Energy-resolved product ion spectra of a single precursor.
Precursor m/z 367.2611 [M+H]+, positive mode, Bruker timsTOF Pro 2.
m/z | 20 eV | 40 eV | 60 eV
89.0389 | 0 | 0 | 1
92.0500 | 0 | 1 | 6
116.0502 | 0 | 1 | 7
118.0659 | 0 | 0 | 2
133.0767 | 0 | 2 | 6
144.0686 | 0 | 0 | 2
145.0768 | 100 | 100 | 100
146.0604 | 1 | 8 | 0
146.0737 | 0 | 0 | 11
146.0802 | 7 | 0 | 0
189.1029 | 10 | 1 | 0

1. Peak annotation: 145.0768 C9H9N2+
2. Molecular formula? C21H30N6
3. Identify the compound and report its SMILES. Cc1ccn2c(CN(C)CC3CCCN(C)C3c3cnn(C)c3)cnc2c1
